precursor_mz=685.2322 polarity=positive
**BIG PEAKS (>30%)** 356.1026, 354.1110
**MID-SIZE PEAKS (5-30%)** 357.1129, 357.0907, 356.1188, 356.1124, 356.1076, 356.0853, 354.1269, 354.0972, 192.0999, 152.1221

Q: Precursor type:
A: [2M+Na]+
Q: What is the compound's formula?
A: C16H18ClN5O
Q: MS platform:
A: Bruker timsTOF Pro 2
Q: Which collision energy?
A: 40 eV
Q: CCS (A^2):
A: 248.8
